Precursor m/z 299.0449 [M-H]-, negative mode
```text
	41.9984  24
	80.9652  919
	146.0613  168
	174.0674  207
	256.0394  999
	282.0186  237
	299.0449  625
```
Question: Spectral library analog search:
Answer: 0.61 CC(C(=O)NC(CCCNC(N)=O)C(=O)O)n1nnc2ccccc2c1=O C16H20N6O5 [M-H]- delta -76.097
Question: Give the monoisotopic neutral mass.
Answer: 300.0528
Question: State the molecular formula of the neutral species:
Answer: C10H12N4O5S
Question: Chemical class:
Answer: Organoheterocyclic compounds > Indoles and derivatives
Question: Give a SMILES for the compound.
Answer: CN1c2cc(O)c(N=NC(N)=O)cc2CC1S(=O)(=O)O
Question: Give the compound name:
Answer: Carbazochrome sulfonic acid
Question: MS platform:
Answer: Orbitrap ID-X
Question: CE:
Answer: NCE 20%
